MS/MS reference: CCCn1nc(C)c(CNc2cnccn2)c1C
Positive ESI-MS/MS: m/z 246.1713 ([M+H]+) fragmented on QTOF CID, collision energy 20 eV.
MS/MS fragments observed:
151.1239 100 C9H15N2+
139.1238 40 C8H15N2+
246.1719 26 C13H20N5+
109.0767 6 C6H9N2+
108.0561 4 C5H6N3+
97.0768 2 C5H9N2+
CCS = 158.7
